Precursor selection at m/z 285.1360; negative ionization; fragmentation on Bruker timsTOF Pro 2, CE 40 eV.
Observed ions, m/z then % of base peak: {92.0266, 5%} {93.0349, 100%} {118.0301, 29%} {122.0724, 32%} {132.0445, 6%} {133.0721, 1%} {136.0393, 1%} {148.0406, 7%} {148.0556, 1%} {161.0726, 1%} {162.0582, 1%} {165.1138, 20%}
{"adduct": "[M-H]-", "neutral_mass": "286.1430", "precursor_ion": "C15H17N4O2-", "formula": "C15H18N4O2", "groups": "amide, phenol, aniline nitrogen, benzene ring, pyrimidine", "smiles": "Cc1cc(C)nc(NCCNC(=O)c2ccc(O)cc2)n1", "name": "N-{2-[(4,6-dimethylpyrimidin-2-yl)amino]ethyl}-4-hydroxybenzamide"}
